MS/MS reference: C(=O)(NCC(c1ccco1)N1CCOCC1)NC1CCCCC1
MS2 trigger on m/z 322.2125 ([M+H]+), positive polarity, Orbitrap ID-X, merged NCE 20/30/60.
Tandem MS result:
ABUNDANT [30-100%] at m/z 67.0542 82.0651 110.0600 235.1441.
LESS ABUNDANT [5-30%] at m/z 83.0491 153.0658 171.0804 322.2121.
